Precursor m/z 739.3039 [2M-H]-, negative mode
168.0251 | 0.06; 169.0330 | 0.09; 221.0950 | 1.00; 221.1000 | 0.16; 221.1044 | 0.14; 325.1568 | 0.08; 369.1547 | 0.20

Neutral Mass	370.1562
Formula	C17H26N2O5S
Smiles	COC1CC(CN(C)S(=O)(=O)c2cc(C(=O)O)c(C)cc2C)N(C)C1
Instrument	Bruker timsTOF Pro 2
Collision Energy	60 eV
Ccs	259.2
